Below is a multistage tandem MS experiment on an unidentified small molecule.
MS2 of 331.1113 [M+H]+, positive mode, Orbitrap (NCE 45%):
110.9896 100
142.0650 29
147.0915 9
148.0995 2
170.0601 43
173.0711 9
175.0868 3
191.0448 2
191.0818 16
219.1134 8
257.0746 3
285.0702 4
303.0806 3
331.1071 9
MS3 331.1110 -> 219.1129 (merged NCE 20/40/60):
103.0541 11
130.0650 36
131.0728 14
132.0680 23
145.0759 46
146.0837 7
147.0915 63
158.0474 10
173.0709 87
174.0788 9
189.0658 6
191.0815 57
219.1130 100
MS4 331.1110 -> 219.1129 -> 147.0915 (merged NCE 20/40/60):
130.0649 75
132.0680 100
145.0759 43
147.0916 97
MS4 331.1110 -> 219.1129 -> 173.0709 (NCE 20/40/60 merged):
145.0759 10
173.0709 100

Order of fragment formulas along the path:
C17H19N2O3S+ -(C5H4OS)-> C12H15N2O2+ -(C3H4O2)-> C9H11N2+
C17H19N2O3S+ -(C5H4OS)-> C12H15N2O2+ -(C2H6O)-> C10H9N2O+
FORMULA	C17H18N2O3S
SMILES	CCOC(=O)Nc1ccc2c(c1)CCCN2C(=O)c1cccs1
